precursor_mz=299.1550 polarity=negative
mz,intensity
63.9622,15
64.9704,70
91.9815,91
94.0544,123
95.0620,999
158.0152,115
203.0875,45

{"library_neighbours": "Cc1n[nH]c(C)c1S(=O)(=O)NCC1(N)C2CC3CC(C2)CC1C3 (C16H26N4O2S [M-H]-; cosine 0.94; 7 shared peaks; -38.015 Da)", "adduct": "[M-H]-", "neutral_mass": "300.1620", "candidate_formulas": "C13H24N4O2S (+0.9 ppm), C21H20N2 (-1.2 ppm), C20H25Cl (-7.3 ppm); 21 CHNOPSFCl formulas within 10 ppm", "formula": "C13H24N4O2S", "precursor_ion": "C13H23N4O2S-", "fragments": "158.0152 C5H6N2O2S-, 95.0620 C5H7N2-, 94.0544 C5H6N2-, 91.9815 CH2NO2S-, 64.9704 HO2S-", "smiles": "Cc1n[nH]c(C)c1S(=O)(=O)NCC1(N)CCCCCC1", "instrument": "Bruker timsTOF Pro 2", "collision_energy": "40 eV", "ccs": "171.7"}
